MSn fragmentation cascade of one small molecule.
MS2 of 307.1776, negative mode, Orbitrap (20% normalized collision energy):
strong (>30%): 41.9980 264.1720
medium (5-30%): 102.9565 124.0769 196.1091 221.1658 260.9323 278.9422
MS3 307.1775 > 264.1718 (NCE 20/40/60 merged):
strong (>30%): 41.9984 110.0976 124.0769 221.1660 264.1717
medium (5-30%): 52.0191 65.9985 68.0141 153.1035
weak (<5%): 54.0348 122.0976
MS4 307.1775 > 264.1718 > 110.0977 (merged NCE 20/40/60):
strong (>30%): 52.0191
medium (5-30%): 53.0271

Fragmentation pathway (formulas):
C15H23N4O3- -(CHNO)-> C14H22N3O2-
{"adduct": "[M-H]-", "formula": "C15H24N4O3", "smiles": "CC(C)(C)n1cc(CNC(=O)NCC2CCC2)c(=O)[nH]c1=O"}
